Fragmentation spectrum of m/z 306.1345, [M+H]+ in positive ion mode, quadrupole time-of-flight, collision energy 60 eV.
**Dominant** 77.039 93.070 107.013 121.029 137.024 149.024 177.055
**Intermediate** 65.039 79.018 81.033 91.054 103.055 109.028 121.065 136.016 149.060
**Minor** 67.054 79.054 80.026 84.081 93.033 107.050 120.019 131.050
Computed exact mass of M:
305.1263
Possible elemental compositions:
C13H20FNO6 (-0.8 ppm), C16H19NO5 (+3.0 ppm), C10H20N5O4P (+6.3 ppm), C16H20ClN3O (-7.4 ppm), C9H19F4N5S (-8.2 ppm); 29 CHNOPSFCl formulas within 10 ppm
Neutral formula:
C16H19NO5
Top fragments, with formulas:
177.055 C10H9O3+, 149.024 C8H5O3+, 137.024 C7H5O3+, 121.029 C7H5O2+, 107.013 C6H3O2+
Is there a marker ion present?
77.039 = phenyl
Unsaturation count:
8
What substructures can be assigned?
carboxylic acid, amide, benzene ring, piperidine
Give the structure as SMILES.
O=C(O)C1CCCN(C(=O)c2ccc3c(c2)OCCCO3)C1
